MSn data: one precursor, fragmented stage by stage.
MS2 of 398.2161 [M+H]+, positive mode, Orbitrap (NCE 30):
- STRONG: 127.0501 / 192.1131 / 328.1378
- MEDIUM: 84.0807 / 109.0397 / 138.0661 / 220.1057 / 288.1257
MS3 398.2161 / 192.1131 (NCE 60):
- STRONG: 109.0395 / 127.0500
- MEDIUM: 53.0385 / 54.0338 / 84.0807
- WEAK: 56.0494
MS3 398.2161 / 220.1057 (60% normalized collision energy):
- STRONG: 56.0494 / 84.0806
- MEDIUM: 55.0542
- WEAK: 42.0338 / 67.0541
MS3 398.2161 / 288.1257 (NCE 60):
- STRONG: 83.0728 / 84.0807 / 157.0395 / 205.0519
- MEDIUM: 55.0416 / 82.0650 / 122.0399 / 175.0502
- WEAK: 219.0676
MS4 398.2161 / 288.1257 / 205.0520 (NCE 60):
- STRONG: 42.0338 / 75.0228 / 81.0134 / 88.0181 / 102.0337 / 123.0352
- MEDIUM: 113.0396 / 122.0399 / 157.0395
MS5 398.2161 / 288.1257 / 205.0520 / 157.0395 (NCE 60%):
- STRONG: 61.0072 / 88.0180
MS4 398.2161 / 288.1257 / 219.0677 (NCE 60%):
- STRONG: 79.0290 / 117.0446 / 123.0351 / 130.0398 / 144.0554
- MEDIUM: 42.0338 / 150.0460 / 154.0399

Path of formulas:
C19H27F3N5O+, minus C9H13F3N2 gives C10H14N3O+
C19H27F3N5O+, minus C10H14N2O gives C9H13F3N3+
C19H27F3N5O+, minus C5H12F2 gives C14H15FN5O+
{"formula": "C19H26F3N5O", "smiles": "CCC(CC)n1nc(C)cc1C(=O)N1CCCC(n2ccc(C(F)(F)F)n2)C1"}
